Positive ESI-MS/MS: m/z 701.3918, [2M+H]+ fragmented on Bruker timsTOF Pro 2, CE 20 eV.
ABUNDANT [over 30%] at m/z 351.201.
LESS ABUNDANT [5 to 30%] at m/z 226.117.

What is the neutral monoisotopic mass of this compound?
350.1930
Molecular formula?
C15H25F3N4O2
Unsaturation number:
4
Candidate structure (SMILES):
O=C(NC1CCCCC1)NC1CCN(C(=O)NCC(F)(F)F)CC1
Give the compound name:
4-[(cyclohexylcarbamoyl)amino]-N-(2,2,2-trifluoroethyl)piperidine-1-carboxamide
